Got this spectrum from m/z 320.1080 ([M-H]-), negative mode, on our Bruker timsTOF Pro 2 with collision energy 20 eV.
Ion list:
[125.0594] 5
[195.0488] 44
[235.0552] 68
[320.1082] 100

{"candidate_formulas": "C15H19N3O3S (+1.8 ppm), C18H15F4N (+3.8 ppm), C12H21Cl2N5O (+9.2 ppm); 51 CHNOPSFCl formulas within 10 ppm", "formula": "C15H19N3O3S", "fragments": "195.0488 C10H11O2S-", "smiles": "CC(C)c1nnc(NS(=O)(=O)c2ccc3c(c2)CCCC3)o1"}
